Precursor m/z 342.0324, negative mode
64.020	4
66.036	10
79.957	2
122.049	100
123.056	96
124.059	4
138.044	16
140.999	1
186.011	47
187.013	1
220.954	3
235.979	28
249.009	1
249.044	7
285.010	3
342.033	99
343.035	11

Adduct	[M-H]-
Neutral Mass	343.0394
Formula	C13H14ClN3O4S
Smiles	CNC(=O)c1cc(S(=O)(=O)Nc2ccc(OC)c(Cl)c2)c[nH]1
Instrument	Bruker timsTOF Pro 2
Collision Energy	20/40/60 eV combined
Ccs	173.2
